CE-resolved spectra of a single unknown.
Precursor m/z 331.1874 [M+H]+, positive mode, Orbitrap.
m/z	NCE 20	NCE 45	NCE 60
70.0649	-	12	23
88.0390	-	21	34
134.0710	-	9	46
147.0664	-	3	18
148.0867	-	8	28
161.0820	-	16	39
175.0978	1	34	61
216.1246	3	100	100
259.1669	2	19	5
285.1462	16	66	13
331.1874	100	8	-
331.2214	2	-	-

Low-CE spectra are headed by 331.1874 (C16H23N6O2+); high-CE spectra are headed by 216.1246 (C11H14N5+).
Q: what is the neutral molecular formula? C16H22N6O2. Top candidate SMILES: CCOC(=O)N1CCN(c2nccnc2-n2nc(C)cc2C)CC1.
